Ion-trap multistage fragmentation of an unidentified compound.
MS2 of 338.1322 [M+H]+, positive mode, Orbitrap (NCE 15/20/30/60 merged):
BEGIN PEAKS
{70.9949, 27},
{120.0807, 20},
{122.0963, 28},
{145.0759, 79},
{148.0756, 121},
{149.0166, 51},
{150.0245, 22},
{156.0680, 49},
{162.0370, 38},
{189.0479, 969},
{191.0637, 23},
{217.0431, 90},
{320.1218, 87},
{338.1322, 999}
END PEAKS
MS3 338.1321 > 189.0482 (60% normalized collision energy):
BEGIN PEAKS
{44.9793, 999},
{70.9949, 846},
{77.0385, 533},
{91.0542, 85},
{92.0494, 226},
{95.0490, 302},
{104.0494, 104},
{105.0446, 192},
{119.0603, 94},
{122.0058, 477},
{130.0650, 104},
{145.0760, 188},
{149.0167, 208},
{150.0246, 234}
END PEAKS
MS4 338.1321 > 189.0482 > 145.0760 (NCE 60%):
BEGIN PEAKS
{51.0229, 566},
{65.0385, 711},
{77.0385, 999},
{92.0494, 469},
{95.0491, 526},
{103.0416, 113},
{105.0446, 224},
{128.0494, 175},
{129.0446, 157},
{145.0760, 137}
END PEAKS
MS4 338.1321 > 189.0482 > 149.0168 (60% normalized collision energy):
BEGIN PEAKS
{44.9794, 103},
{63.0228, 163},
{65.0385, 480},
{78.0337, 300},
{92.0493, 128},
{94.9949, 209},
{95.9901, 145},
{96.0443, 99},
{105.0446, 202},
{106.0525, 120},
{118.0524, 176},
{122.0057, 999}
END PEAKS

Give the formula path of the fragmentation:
C19H20N3OS+ -(C9H11NO)-> C10H9N2S+ -(CS)-> C9H9N2+
C19H20N3OS+ -(C9H11NO)-> C10H9N2S+ -(C3H4)-> C7H5N2S+
Q: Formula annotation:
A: C19H19N3OS
Q: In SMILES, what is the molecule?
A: Cc1cccc(NC(=O)Cc2csc(Nc3ccccc3)n2)c1C
